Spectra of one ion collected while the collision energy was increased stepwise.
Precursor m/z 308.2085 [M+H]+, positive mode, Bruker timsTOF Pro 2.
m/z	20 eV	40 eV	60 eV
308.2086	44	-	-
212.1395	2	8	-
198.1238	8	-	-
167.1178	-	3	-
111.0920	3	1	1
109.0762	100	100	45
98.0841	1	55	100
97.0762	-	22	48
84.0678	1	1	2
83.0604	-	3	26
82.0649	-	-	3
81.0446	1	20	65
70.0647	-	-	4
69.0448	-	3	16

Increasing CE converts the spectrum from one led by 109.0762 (C6H9N2+) to one led by 98.0841 (C5H10N2+).
Major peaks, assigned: 109.0762 C6H9N2+; 98.0841 C5H10N2+; 97.0762 C5H9N2+; 83.0604 C4H7N2+; 81.0446 C4H5N2+; 69.0448 C3H5N2+
What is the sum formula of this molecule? C15H25N5O2
Give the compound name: 3-{4-[(1-ethyl-1H-imidazol-5-yl)methyl]piperazin-1-yl}oxolane-3-carboxamide
Proposed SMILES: CCn1cncc1CN1CCN(C2(C(N)=O)CCOC2)CC1
